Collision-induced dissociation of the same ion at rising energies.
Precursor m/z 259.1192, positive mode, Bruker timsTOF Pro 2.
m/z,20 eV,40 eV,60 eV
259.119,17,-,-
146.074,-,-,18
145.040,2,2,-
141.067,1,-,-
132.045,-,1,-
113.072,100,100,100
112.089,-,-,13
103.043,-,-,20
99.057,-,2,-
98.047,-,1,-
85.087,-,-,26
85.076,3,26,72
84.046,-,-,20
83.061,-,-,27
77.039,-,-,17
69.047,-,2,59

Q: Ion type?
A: [M+H]+
Q: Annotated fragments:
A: 146.074 C8H8N3+, 113.072 C5H9N2O+, 85.076 C4H9N2+, 84.046 C4H6NO+, 83.061 C4H7N2+, 77.039 C6H5+, 69.047 C3H5N2+
Q: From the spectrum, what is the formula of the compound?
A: C13H14N4O2
Q: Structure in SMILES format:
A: CN1CCN(c2nc(-c3ccccc3)no2)CC1=O
Q: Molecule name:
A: 1-methyl-4-(3-phenyl-1,2,4-oxadiazol-5-yl)piperazin-2-one
